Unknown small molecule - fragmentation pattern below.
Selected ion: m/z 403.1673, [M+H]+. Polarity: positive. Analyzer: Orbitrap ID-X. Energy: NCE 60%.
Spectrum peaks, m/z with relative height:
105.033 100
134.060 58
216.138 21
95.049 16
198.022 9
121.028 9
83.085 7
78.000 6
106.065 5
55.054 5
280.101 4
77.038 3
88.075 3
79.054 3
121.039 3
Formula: C21H26N2O4S
Name: 4-[cyclohexyl(methyl)sulfamoyl]-N-(2-methoxyphenyl)benzamide
Smiles: COc1ccccc1NC(=O)c1ccc(S(=O)(=O)N(C)C2CCCCC2)cc1
